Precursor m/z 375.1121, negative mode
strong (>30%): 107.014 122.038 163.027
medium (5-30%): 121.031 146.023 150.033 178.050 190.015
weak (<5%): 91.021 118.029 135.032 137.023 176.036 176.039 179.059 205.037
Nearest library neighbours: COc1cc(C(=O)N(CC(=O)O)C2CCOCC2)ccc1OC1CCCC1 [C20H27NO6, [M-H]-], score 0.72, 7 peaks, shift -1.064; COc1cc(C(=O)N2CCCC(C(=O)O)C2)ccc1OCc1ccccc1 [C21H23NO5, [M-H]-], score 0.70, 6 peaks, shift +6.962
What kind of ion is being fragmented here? [M-H]-
What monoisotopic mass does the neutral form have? 376.1190
Give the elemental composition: C19H21ClN2O4
Connectivity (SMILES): COc1ccc(C(=O)NCC(=O)NCc2cc(Cl)ccc2C)cc1OC
Instrument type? Bruker timsTOF Pro 2
Collision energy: 60 eV
Collision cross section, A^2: 192.8
